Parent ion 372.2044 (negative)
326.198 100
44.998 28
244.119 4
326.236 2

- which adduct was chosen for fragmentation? [M+HCOO]-
- Formula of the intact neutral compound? C18H25N5O
- SMILES: O=C(CCCc1ccccc1)NCc1nnnn1C1CCCCC1
- Instrument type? Orbitrap ID-X
- CE: NCE 20
